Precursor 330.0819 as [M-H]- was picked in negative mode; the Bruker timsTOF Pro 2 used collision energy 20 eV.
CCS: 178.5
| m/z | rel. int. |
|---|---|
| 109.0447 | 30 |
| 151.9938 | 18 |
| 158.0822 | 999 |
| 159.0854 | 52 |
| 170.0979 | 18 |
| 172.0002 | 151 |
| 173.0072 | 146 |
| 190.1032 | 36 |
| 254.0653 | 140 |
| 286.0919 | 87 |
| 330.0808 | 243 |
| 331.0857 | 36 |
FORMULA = C14H18FNO5S
GROUPS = carboxylic acid, methoxy, sulfonamide, benzene ring, pyrrolidine, aryl fluoride
SMILES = O=S(=O)(Cc1ccccc1F)N1CCCC1(COC)C(=O)O
